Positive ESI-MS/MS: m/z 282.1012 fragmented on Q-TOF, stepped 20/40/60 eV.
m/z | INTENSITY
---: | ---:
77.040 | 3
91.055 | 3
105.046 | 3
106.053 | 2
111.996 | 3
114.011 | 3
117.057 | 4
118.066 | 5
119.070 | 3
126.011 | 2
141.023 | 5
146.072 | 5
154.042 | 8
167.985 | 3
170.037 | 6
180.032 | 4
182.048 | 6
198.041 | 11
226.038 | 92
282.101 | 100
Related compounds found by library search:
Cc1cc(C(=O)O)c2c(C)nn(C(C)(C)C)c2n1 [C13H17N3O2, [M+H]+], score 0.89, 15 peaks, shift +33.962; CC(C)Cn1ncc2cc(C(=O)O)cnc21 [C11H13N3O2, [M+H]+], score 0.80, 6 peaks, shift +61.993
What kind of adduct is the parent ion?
[M+H]+
What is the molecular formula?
C13H16ClN3O2
DBE:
7
Suggested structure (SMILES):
CCCCn1nc(C)c2c(C(=O)O)c(Cl)c(C)nc21
